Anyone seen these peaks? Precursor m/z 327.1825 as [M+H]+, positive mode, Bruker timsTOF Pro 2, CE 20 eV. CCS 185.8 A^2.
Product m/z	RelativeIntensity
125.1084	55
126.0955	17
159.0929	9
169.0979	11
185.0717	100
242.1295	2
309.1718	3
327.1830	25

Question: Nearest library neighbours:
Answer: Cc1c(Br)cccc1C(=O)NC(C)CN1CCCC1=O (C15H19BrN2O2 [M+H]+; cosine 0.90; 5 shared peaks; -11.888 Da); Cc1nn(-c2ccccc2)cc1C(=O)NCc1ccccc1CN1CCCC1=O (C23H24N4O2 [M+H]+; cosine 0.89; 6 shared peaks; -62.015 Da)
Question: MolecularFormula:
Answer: C18H22N4O2
Question: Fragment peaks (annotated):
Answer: 185.0717 C11H9N2O+; 169.0979 C8H13N2O2+; 159.0929 C10H11N2+; 125.1084 C7H13N2+
Question: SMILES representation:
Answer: Cc1ccccc1-n1cc(C(=O)NC(C)CN2CCCC2=O)cn1
